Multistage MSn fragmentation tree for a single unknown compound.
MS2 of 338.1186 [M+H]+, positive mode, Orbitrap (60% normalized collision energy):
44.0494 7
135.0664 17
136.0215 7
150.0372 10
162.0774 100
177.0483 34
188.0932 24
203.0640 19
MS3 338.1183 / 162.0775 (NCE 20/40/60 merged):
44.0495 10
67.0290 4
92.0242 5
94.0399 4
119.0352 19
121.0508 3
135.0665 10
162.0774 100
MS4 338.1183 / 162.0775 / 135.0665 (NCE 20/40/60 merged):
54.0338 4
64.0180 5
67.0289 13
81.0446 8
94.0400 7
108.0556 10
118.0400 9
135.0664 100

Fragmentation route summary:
C16H16N7S+, minus C9H8N2S gives C7H8N5+, minus CHN gives C6H7N4+
Q: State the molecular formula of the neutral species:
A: C16H15N7S
Q: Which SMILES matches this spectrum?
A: c1ccc2sc(N3CCN(c4ncnc5nc[nH]c45)CC3)nc2c1
